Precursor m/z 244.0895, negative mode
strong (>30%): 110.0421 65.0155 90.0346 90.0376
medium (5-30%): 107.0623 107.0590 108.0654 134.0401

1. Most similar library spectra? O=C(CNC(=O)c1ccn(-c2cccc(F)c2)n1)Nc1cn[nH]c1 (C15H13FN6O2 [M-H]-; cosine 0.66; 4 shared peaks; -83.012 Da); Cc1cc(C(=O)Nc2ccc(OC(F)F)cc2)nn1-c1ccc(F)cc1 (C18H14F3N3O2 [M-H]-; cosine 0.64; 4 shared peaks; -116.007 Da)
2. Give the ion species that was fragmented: [M-H]-
3. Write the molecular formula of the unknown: C13H12FN3O
4. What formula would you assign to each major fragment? 110.0421 C6H5FN-; 107.0590 C6H7N2-; 90.0346 C6H4N-
5. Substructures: amide, benzene ring, pyrazole, aryl fluoride
6. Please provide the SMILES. O=C(Nc1cccc(F)c1)c1cc(C2CC2)[nH]n1
7. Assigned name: 5-cyclopropyl-N-(3-fluorophenyl)-1H-pyrazole-3-carboxamide
8. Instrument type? Bruker timsTOF Pro 2
9. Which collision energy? 60 eV
10. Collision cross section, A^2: 157.5
